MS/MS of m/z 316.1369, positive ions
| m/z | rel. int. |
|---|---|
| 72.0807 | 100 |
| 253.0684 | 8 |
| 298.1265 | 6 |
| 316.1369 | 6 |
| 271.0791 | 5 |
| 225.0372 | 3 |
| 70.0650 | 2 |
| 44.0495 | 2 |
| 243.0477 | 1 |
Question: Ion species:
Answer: [M+H]+
Question: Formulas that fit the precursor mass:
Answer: C10H23ClFN5OS (+0.1 ppm), C16H15F2N5 (+0.2 ppm), C18H21NO2S (+1.0 ppm), C12H27Cl2N3S (-2.1 ppm); 17 CHNOPSFCl formulas within 5 ppm
Question: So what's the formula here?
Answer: C18H21NO2S
Question: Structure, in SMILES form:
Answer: C1(O)Cc2ccccc2Sc2c(OCCN(C)C)cccc21
Question: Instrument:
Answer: Orbitrap ID-X
Question: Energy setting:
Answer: 30% (normalized)
